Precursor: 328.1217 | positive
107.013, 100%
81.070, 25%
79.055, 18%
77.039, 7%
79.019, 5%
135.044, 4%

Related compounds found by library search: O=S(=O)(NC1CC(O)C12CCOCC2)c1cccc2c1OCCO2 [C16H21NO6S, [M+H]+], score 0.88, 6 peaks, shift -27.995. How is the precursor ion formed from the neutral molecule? [M+H]+. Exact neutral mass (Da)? 327.1140. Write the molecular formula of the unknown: C15H21NO5S. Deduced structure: COC1CCC(NS(=O)(=O)c2cccc3c2OCCO3)CC1. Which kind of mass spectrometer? Bruker timsTOF Pro 2. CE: 60 eV. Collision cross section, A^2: 166.8.
